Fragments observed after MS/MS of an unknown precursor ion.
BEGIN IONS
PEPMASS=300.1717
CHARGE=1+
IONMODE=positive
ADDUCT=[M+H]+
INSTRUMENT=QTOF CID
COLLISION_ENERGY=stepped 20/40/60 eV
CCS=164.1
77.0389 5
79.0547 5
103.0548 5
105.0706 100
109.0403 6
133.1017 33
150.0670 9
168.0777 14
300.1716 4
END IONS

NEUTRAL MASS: 299.1634
FRAGMENTS: 168.0777 C7H10N3O2+, 133.1017 C10H13+, 105.0706 C8H9+
DIAGNOSTIC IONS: 77.0389 = phenyl
FORMULA: C17H21N3O2
RDBE: 9
SMILES: COc1nccc(C(=O)N(C)C(C)Cc2ccc(C)cc2)n1
